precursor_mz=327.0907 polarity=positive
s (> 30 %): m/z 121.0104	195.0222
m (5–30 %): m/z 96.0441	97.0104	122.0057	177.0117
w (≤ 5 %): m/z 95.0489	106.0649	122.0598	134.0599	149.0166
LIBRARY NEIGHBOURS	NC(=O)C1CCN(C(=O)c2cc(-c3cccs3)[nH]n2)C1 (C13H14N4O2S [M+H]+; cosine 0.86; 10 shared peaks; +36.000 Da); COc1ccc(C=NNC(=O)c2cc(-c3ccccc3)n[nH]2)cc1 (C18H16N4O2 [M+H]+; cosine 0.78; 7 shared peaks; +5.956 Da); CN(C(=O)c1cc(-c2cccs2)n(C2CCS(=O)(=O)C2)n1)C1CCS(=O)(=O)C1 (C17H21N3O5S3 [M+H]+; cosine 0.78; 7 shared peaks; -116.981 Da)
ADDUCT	[M+H]+
NEUTRAL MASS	326.0837
FORMULA	C16H14N4O2S
SMILES	O=C(c1cc(-c2cccs2)[nH]n1)N1CC(Oc2cccnc2)C1
INSTRUMENT	Orbitrap ID-X
COLLISION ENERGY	NCE 60%
